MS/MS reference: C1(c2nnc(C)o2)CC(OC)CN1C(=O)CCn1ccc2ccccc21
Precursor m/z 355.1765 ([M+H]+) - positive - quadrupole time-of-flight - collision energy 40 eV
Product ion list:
130.0663,100 C9H8N+; 100.0768,34 C5H10NO+; 172.0770,6 C11H10NO+; 68.0509,5 C4H6N+; 156.0817,5 C11H10N+; 85.0406,2 C3H5N2O+
